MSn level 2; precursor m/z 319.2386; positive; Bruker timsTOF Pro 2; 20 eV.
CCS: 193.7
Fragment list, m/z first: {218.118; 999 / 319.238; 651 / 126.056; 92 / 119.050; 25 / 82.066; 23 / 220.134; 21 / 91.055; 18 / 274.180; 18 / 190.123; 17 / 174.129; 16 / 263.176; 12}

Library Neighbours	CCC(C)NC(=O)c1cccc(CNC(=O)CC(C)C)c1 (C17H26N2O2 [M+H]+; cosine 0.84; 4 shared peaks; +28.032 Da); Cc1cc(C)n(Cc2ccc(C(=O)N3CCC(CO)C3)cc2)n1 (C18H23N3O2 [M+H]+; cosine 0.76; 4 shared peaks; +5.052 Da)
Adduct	[M+H]+
Formula	C19H30N2O2
Precursor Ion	C19H31N2O2+
Groups	amide; tertiary amine; benzene ring; pyrrolidine
Smiles	CN(C)Cc1ccc(C(=O)N2CCCC2COC(C)(C)C)cc1
Name	({4-[(2S)-2-[(tert-butoxy)methyl]pyrrolidine-1-carbonyl]phenyl}methyl)dimethylamine
